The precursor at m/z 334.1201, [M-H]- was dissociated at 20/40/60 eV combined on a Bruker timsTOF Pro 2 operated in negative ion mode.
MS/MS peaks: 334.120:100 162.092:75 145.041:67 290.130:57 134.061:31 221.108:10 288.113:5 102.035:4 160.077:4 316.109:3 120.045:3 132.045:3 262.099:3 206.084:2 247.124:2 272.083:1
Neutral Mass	335.1270
Candidate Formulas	C19H17N3O3 (+1.1 ppm), C11H21F4N3O2S (-5.0 ppm), C9H15F6N7 (-5.8 ppm); 60 CHNOPSFCl formulas within 10 ppm
Formula	C19H17N3O3
Fragments	290.130 C18H16N3O-, 288.113 C18H14N3O-, 162.092 C10H12NO-, 145.041 C8H5N2O-, 134.061 C8H8NO-
Smiles	CC1CCN(C(=O)c2n[nH]c(=O)c3ccccc23)c2c(O)cccc21
